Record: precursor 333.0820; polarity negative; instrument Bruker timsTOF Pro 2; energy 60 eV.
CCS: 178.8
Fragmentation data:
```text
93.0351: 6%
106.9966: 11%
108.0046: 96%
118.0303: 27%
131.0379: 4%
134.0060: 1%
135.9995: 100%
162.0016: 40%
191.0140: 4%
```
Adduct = [M-H]-
Neutral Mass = 334.0888
Formula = C18H14N4OS
Rdbe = 14
Smiles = Oc1ccccc1-c1nnc(SCc2ccc3ncccc3c2)[nH]1
